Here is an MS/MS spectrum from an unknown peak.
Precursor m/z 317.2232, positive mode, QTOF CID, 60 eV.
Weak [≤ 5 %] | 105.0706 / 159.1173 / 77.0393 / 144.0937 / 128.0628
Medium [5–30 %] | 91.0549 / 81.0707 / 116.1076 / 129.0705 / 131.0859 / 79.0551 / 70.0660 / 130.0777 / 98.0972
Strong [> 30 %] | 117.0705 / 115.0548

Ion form [M+H]+; neutral M computed as 317.2232 - 1.0073 = 316.2159.
10 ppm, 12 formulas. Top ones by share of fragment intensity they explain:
C19H28N2O2 +2.7 ppm, 100%
C12H25FN8O +7.6 ppm, 36%
C14H26F2N6 -8.8 ppm, 32%
Note: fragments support C19H28N2O2 best. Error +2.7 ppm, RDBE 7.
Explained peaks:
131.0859 C10H11+, loss of C9H18N2O2
129.0705 C10H9+, loss of C9H20N2O2
117.0705 C9H9+, loss of C10H20N2O2
116.1076 C6H14NO+, loss of C13H15NO
115.0548 C9H7+, loss of C10H22N2O2
91.0549 C7H7+, loss of C12H22N2O2; benzyl/tropylium
81.0707 C6H9+, loss of C13H20N2O2
Identified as N-(4,4-dimethyl-1,2,3,4-tetrahydronaphthalen-1-yl)-2-(2-hydroxyethyl)pyrrolidine-1-carboxamide (C19H28N2O2); SMILES: CC1(C)CCC(NC(=O)N2CCCC2CCO)c2ccccc21
